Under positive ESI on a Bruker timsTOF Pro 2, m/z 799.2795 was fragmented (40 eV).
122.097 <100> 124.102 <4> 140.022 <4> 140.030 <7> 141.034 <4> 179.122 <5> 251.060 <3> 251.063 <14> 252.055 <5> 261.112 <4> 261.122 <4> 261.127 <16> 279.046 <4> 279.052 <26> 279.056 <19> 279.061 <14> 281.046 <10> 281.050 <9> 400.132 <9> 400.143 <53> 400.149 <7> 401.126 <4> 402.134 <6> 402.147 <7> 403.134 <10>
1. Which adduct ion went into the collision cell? [2M+H]+
2. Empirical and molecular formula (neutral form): C21H22ClN3O3
3. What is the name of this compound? 2-{[1-(4-chlorophenyl)-5-oxopyrrolidin-3-yl]formamido}-N-(2,6-dimethylphenyl)acetamide
4. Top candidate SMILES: c1(Cl)ccc(N2CC(C(=O)NCC(=O)Nc3c(C)cccc3C)CC2=O)cc1
